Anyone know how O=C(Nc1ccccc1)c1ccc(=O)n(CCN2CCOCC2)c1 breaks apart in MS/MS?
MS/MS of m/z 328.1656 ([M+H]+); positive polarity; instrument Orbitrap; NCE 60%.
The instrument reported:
High, over 30%: 114.091 [C6H12NO+] / 241.097 [C14H13N2O2+]
Mid, 5 to 30%: 70.065 [C4H8N+] / 99.080 [C6H11O+] / 120.044 [C7H6NO+] / 122.023 [C6H4NO2+] / 122.060 [C7H8NO+] / 138.055 [C7H8NO2+] / 170.060 / 198.055 [C12H8NO2+]
Low, up to 5%: 84.081 [C5H10N+] / 96.044 [C5H6NO+] / 110.060 [C6H8NO+] / 120.081 / 148.039 [C8H6NO2+] / 197.071 [C12H9N2O+]
